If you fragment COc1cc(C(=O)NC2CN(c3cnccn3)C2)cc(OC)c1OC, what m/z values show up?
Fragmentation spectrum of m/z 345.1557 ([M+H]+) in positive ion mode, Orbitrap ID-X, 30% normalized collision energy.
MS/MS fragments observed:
tall (> 30 %): 134.0711 [C7H8N3+]; 195.0651 [C10H11O4+]
medium (5–30 %): 108.0555 [C5H6N3+]; 152.0817; 345.1551 [C17H21N4O4+]
short (≤ 5 %): 250.1075 [C13H16NO4+]
